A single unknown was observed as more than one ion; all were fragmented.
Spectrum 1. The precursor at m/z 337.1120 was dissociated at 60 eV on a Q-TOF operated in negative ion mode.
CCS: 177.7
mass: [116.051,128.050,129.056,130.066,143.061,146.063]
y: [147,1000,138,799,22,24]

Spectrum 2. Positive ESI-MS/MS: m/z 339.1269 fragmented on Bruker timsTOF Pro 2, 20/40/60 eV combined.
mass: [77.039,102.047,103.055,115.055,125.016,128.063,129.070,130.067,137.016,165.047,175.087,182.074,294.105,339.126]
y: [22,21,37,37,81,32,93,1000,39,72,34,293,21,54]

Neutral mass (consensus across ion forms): 338.1193 from 337.1120 as [M-H]-, 338.1196 from 339.1269 as [M+H]+
- what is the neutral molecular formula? C20H19ClN2O
- Write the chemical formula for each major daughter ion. from the [M-H]- precursor, 130.066 C9H8N-, 128.050 C9H6N-, 116.051 C8H6N-
- Which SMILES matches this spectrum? c1(C2(CNC(=O)Cc3c[nH]c4ccccc34)CC2)cccc(Cl)c1
